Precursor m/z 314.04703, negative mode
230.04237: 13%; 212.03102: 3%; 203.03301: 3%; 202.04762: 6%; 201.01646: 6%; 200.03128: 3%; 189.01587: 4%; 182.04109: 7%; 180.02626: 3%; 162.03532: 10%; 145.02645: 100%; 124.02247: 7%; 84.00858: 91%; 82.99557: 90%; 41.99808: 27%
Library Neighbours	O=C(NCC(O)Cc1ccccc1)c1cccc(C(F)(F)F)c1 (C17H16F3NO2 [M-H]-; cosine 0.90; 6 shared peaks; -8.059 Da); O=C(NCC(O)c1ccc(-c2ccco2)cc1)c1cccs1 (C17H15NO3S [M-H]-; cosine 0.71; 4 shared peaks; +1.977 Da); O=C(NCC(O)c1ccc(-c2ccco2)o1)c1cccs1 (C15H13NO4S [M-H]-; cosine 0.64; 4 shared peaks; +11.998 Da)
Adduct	[M-H]-
Neutral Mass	315.0541
Formula	C14H12F3NO2S
Precursor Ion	C14H11F3NO2S-
Fragments	145.02645 C7H4F3-, 124.02247 C6H6NS-, 84.00858 C3H2NO2-, 82.99557 C4H3S-, 41.99808 CNO-
Diagnostic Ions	41.99808 = cyanate
Groups	amide; alcohol; benzene ring; thiophene; trifluoromethyl
Smiles	c1ccsc1C(O)CNC(=O)c1cccc(C(F)(F)F)c1
Instrument	Orbitrap ID-X
Collision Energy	NCE 60%
